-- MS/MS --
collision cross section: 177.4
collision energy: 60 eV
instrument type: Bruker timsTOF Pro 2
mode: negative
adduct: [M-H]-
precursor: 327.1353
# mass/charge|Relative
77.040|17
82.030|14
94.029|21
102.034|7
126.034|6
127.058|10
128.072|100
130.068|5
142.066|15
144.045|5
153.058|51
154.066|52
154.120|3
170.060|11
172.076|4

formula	C18H20N2O4
smiles	O=C(O)C1CCCN(C(=O)CCc2ncc(-c3ccccc3)o2)C1
